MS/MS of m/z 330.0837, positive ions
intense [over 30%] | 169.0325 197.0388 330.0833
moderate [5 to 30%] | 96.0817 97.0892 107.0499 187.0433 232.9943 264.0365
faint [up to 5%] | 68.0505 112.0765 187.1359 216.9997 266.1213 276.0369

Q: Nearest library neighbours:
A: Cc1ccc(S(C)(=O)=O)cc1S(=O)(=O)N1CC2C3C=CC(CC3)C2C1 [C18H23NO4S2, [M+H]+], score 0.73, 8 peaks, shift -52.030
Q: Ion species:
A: [M+H-H2O]+
Q: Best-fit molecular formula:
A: C14H21NO5S2
Q: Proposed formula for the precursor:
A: C14H20NO4S2+
Q: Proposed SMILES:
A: Cc1ccc(S(C)(=O)=O)cc1S(=O)(=O)N(C)CC1(O)CCC1
Q: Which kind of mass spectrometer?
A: Bruker timsTOF Pro 2
Q: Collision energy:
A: 20 eV
Q: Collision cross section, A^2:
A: 170.8
